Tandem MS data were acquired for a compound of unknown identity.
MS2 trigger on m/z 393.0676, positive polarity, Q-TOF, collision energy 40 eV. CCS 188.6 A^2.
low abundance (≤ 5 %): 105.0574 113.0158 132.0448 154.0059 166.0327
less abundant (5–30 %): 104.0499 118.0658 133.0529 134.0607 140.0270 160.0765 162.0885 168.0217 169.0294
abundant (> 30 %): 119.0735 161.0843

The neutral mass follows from [M+H]+ as 393.0676 - 1.0073 = 392.0603 Da.
222 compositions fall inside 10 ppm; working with C18H17ClN2O4S (+1.4 ppm; RDBE 11).
Given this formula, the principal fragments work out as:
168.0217 C8H7ClNO+, loss of C10H11NO3S
160.0765 C10H10NO+, loss of C8H8ClNO3S
140.0270 C7H7ClN+, loss of C11H11NO4S
119.0735 C8H9N+, loss of C10H9ClNO4S
118.0658 C8H8N+, loss of C10H10ClNO4S
The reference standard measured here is 1-{5-[(8-chloro-3,4-dihydro-2H-1,4-benzoxazin-4-yl)sulfonyl]-2,3-dihydro-1H-indol-1-yl}ethan-1-one, C18H17ClN2O4S, N1(C(C)=O)CCc2cc(S(=O)(=O)N3CCOc4c(Cl)cccc43)ccc21.
